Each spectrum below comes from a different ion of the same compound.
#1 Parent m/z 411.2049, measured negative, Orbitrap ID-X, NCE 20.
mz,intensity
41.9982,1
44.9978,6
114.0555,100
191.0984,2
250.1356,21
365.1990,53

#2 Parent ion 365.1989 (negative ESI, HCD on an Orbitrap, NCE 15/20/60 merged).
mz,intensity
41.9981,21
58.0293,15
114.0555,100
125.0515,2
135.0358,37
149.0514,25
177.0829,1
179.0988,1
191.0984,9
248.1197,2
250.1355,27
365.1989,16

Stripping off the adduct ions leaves 366.2067 from 411.2049 as [M+HCOO]-; 366.2062 from 365.1989 as [M-H]-.
{"formula": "C18H27FN4O3", "fragments": "from the [M-H]- precursor, 149.0514 C8H6FN2-; 135.0358 C7H4FN2-; 114.0555 C5H8NO2-; 58.0293 C2H4NO-; 41.9981 CNO-", "smiles": "CC(=O)N1CCCN(c2ccc(F)cc2NC(=O)NC(C)(C)CO)CC1"}
